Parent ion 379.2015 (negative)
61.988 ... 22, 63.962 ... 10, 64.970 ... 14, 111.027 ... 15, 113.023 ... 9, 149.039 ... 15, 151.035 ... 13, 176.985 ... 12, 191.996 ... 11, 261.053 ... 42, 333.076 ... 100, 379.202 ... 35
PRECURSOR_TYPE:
[M+Cl]-
Candidate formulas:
C18H28N6O (-1.0 ppm), C23H30F2 (+1.6 ppm), C20H31F3O (-1.7 ppm), C15H29FN6O2 (-4.4 ppm); 9 CHNOPSFCl formulas within 5 ppm
Which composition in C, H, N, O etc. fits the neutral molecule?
C18H28N6O
Report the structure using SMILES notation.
CC(NC(=O)NC1CC(C)(C)NC(C)(C)C1)c1nnc2ccccn12
Which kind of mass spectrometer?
Orbitrap ID-X, MSn scans merged into one pseudo-MS2
CE:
merged NCE 15/20/40/60
